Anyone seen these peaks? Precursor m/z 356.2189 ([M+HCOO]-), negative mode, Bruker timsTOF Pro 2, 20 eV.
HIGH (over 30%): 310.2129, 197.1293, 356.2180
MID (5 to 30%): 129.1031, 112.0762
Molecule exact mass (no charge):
311.2209
Possible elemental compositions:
C16H29N3O3 (-0.6 ppm), C9H26FN9O2 (+4.3 ppm), C12H25N9O (+8.0 ppm); 12 CHNOPSFCl formulas within 10 ppm
Anyone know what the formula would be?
C16H29N3O3
Proposed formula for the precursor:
C17H30N3O5-
Major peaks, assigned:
310.2129 C16H28N3O3-; 197.1293 C10H17N2O2-; 129.1031 C6H13N2O-; 112.0762 C6H10NO-
Functional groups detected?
amide; urea
Structure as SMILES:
CCCNC(=O)CCNC(=O)NC1CCCC12CCOCC2
